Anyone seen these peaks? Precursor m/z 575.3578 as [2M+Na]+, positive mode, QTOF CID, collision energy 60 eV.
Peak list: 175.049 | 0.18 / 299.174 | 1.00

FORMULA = C16H24N2O2
FRAGMENTS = 299.174 C16H24N2NaO2+, 175.049 C7H8N2NaO2+
SMILES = CCc1nc(C(=O)N2CC3(CCCC3)C2C(C)C)co1
